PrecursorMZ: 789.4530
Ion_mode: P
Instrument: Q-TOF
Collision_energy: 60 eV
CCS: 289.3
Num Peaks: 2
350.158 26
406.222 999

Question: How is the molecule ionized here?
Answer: [2M+Na]+
Question: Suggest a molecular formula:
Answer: C21H29N5O2
Question: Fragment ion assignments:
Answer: 406.222 C21H29N5NaO2+
Question: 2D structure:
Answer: n1cc(C2C(CNC(=O)c3cc[nH]c3C3CC3)CC(=O)N2C(C)(C)C)cn1C
